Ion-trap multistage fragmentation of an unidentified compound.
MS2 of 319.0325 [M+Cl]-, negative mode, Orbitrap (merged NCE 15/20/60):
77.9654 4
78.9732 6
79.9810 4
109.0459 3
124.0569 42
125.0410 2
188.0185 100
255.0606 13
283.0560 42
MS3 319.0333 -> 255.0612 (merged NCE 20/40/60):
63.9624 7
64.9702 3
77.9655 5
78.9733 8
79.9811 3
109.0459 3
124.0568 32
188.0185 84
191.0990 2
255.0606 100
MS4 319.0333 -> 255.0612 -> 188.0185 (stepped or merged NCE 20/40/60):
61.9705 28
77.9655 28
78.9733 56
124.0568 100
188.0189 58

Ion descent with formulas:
C12H13ClFN2O3S- -(CHClO)-> C11H12FN2O2S- -(C4H5N)-> C7H7FNO2S-
Formula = C12H13FN2O3S
Smiles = Cc1c(F)cccc1S(=O)(=O)NCCc1cnoc1
